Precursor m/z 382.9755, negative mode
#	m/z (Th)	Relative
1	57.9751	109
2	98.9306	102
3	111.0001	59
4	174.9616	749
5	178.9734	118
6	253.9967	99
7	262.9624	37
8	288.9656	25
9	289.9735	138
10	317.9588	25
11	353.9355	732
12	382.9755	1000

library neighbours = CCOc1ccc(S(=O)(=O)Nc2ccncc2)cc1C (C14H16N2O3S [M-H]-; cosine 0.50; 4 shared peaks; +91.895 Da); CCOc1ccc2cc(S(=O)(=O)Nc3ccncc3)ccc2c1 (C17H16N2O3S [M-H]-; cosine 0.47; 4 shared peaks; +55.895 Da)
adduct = [M-H]-
formula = C15H13ClN2O2S3
precursor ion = C15H12ClN2O2S3-
smiles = CCSc1nc2ccc(NS(=O)(=O)c3ccccc3Cl)cc2s1
name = 2-CHLORO-N-[2-(ETHYLSULFANYL)-1,3-BENZOTHIAZOL-6-YL]BENZENE-1-SULFONAMIDE
instrument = Orbitrap ID-X
collision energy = stepped or merged NCE 20/45/60
